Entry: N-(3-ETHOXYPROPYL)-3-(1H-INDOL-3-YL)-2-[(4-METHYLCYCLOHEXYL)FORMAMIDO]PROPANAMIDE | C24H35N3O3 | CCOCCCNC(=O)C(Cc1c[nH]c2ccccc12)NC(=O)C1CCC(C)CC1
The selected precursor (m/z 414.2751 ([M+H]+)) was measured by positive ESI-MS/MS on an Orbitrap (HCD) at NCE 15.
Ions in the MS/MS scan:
s (>30%): m/z 104.107
m (5-30%): m/z 283.181 / 311.175
w (<5%): m/z 58.065 / 414.275
